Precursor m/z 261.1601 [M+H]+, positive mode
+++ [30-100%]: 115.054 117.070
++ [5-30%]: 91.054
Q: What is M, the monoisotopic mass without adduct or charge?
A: 260.1525
Q: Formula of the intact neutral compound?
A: C15H20N2O2
Q: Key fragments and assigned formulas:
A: 117.070 C9H9+; 115.054 C9H7+; 91.054 C7H7+
Q: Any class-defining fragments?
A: 91.054 = benzyl/tropylium
Q: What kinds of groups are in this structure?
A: amide, alcohol, tertiary amine, benzene ring, piperidine
Q: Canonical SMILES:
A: NC(=O)C1(O)CCCN(CC=Cc2ccccc2)C1
Q: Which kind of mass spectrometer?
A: Bruker timsTOF Pro 2
Q: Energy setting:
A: 40 eV
Q: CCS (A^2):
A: 164.9
